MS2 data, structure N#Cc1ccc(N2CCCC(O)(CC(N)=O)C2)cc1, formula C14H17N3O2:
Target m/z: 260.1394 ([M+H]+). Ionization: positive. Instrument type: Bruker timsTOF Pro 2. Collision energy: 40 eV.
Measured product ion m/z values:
102.0348[0.03]
129.0454[0.07]
131.0614[0.16]
143.0609[0.02]
155.0613[0.07]
168.0692[0.02]
169.0768[0.09]
181.0771[0.11]
182.0845[0.15]
184.1003[0.02]
197.1080[1.00]
Collision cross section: 161.8
